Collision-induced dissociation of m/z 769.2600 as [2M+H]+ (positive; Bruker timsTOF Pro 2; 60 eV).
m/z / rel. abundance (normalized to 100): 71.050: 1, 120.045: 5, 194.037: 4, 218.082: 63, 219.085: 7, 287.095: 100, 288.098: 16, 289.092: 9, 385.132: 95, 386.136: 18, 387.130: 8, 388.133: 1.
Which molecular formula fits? C21H21ClN2O3. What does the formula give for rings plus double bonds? 12. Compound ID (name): N-[3-(6-chloro-1,2,3,4-tetrahydroisoquinoline-2-carbonyl)phenyl]oxolane-2-carboxamide. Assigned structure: O=C(Nc1cccc(C(=O)N2CCc3cc(Cl)ccc3C2)c1)C1CCCO1.
